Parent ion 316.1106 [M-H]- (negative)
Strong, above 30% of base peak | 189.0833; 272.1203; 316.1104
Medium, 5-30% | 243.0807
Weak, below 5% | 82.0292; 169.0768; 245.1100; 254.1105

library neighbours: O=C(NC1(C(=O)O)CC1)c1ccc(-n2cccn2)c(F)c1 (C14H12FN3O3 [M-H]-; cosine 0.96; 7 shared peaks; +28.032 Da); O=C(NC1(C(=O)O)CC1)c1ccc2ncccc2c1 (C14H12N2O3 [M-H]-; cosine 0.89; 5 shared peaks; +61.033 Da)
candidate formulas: C16H16FN3O3 (+1.0 ppm), C11H22F2NO5P (-7.9 ppm), C10H25Cl2N5S (-9.1 ppm); 50 CHNOPSFCl formulas within 10 ppm
formula: C16H16FN3O3
precursor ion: C16H15FN3O3-
groups: carboxylic acid; amide; benzene ring; pyrazole; aryl fluoride
smiles: c1c(C)nn(-c2ccc(C(=O)NC3(C(=O)O)CC3)cc2F)c1C
instrument: Bruker timsTOF Pro 2
collision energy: 20 eV
ccs: 184.4
